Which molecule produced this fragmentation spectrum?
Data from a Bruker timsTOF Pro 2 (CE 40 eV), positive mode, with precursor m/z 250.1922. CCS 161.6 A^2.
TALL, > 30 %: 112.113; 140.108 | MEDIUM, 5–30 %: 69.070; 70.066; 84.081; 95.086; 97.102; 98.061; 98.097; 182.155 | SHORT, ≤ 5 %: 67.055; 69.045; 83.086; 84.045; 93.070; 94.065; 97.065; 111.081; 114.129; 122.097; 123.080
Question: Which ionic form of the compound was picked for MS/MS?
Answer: [M+H]+
Question: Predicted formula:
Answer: C14H23N3O
Question: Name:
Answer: 1-(azocan-1-yl)-3-(1H-imidazol-1-yl)butan-1-one
Question: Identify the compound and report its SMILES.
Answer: CC(CC(=O)N1CCCCCCC1)n1ccnc1
